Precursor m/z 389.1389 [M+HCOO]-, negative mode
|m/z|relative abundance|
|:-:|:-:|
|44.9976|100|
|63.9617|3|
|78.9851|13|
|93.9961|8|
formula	C15H24N2O5S
smiles	C1CN(S(C)(=O)=O)CCC1(CNC(=O)c1cc(C)oc1C)OC
instrument	Orbitrap ID-X
collision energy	60% (normalized)
